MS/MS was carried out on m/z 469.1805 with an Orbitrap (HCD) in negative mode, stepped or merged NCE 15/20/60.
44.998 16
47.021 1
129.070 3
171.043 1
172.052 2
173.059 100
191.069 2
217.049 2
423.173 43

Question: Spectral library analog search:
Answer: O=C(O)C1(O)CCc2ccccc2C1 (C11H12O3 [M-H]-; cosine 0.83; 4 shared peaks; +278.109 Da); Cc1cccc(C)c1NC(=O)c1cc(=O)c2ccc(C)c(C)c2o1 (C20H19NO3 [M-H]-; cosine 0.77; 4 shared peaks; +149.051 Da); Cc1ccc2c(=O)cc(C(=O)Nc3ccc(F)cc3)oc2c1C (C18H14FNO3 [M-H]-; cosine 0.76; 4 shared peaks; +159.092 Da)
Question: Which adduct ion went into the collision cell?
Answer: [M+HCOO]-
Question: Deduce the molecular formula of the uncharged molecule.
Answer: C24H28N2O3S
Question: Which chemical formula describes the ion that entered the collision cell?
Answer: C25H29N2O5S-
Question: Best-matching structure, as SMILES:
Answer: Cc1cc(C)c2c(=O)cc(C(=O)NCC(c3cccs3)N3CCCCCC3)oc2c1
